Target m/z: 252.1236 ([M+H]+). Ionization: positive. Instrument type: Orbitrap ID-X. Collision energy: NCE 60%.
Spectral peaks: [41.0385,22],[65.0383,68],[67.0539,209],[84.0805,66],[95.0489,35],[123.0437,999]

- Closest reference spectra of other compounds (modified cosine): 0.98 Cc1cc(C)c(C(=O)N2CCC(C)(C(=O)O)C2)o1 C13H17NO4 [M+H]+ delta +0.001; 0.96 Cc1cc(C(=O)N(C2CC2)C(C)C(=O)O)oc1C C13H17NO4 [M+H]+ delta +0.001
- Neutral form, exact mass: 251.1158
- Formula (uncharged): C13H17NO4
- What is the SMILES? c1(C)cc(C)c(C(=O)N2CCCCC2C(=O)O)o1
